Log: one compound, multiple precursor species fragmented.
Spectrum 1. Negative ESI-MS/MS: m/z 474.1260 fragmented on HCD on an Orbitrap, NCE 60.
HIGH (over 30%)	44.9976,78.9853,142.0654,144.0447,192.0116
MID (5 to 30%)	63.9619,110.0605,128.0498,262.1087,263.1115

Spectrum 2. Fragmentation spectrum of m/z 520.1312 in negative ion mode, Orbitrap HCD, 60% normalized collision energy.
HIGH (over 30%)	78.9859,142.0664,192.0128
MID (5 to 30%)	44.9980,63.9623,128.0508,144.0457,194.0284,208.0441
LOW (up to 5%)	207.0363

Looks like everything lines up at 475.1333 from 474.1260 as [M-H]-, 475.1330 from 520.1312 as [M+HCOO]- neutral.
Question: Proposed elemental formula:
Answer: C23H26ClN3O4S
Question: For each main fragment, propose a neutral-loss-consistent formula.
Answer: from the [M+HCOO]- precursor, 192.0128 C9H6NO2S-, 144.0457 C9H6NO-, 142.0664 C10H8N-, 78.9859 CH3O2S-, 63.9623 O2S-
Question: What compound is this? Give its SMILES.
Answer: CCN(CC)C(=O)Cn1cc(S(=O)(=O)CC(=O)NCc2ccccc2Cl)c2ccccc21
